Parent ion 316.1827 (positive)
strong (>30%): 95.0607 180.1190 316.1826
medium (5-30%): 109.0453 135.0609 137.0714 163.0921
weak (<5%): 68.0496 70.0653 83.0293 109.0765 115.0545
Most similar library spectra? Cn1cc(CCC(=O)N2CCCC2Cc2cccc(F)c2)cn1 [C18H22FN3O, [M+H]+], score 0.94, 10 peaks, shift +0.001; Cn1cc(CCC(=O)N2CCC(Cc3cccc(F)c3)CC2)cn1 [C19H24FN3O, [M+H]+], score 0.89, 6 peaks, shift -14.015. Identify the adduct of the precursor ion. [M+H]+. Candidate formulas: C18H22FN3O (+2.3 ppm), C21H21N3 (+6.0 ppm), C13H22F5N3 (+6.5 ppm), C13H28F2NO3P (-6.5 ppm); 23 CHNOPSFCl formulas within 10 ppm. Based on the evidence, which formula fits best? C18H22FN3O. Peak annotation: 180.1190 C11H15FN+; 109.0453 C7H6F+; 95.0607 C5H7N2+. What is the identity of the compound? 1-{2-[(4-fluorophenyl)methyl]pyrrolidin-1-yl}-3-(1-methyl-1H-pyrazol-4-yl)propan-1-one. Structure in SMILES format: C1(Cc2ccc(F)cc2)CCCN1C(=O)CCc1cnn(C)c1. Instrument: Bruker timsTOF Pro 2. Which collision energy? 20/40/60 eV combined. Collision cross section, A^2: 167.0.
